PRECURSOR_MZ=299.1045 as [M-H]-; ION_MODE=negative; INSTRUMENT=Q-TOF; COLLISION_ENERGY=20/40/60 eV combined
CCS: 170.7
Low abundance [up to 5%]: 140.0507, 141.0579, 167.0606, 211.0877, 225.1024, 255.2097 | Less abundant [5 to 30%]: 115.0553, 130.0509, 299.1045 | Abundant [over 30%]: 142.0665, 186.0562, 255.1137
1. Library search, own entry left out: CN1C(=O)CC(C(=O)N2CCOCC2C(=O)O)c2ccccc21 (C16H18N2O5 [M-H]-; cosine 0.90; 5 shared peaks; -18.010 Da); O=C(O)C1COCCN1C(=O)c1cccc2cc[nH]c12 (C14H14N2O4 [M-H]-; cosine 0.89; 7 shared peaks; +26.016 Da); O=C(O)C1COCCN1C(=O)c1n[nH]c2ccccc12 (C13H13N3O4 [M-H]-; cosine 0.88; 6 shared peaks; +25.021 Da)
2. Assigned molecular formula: C16H16N2O4
3. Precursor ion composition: C16H15N2O4-
4. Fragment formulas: 255.1137 C15H15N2O2-; 142.0665 C10H8N-; 130.0509 C5H8NO3-
5. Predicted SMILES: O=C(O)C1COCCN1C(=O)c1ccc(-c2ccccc2)[nH]1
